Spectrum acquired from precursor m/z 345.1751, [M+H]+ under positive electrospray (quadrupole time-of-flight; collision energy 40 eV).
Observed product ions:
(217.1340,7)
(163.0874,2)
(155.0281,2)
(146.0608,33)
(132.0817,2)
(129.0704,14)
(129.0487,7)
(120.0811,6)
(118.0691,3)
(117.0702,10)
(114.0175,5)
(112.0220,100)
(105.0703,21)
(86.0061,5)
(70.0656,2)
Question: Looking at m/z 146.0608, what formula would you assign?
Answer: C9H8NO+
Question: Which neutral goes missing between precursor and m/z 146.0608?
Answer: C9H17N3S
Question: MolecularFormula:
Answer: C18H24N4OS
Question: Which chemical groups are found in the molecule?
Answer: tertiary amine; urea; benzene ring; pyrrolidine; thiazole
Question: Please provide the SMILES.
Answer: C(c1cccc(CNC(=O)NC(C)c2nccs2)c1)N1CCCC1
